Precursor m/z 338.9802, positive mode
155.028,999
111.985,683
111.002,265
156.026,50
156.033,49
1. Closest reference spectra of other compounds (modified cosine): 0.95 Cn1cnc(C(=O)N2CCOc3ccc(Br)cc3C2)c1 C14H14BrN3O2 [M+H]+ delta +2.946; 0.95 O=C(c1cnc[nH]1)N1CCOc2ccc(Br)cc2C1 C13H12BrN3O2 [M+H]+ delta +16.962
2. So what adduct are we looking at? [M+H]+
3. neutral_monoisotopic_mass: 337.9725
4. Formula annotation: C13H11BrN2O2S
5. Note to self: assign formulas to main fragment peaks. 155.028 C6H7N2OS+; 111.985 C4H2NOS+; 111.002 C4H3N2S+
6. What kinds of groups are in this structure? amide; benzene ring; thiazole; aryl bromide
7. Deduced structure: Brc1ccc2c(c1)CN(C(=O)c1cscn1)CCO2
8. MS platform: Bruker timsTOF Pro 2
9. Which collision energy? 40 eV
10. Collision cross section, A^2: 228.1
